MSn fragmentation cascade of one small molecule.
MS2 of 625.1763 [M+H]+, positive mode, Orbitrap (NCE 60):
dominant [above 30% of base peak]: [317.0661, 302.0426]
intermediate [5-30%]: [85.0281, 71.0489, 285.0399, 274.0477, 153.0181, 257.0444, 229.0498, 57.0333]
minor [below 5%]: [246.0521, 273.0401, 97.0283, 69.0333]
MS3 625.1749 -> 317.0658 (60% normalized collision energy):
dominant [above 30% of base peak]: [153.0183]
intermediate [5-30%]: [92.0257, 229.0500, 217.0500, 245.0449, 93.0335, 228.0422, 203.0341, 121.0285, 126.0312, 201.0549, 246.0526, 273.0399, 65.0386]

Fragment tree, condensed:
C28H33O16+ -(C12H20O9)-> C16H13O7+
Molecular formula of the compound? C28H32O16. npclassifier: Shikimates and Phenylpropanoids / Flavonoids. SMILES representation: COc1cc(-c2oc3cc(O)cc(O)c3c(=O)c2OC2OC(COC3OC(C)C(O)C(O)C3O)C(O)C(O)C2O)ccc1O. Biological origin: Calendula officinalis, Ginkgo biloba and 45 more.
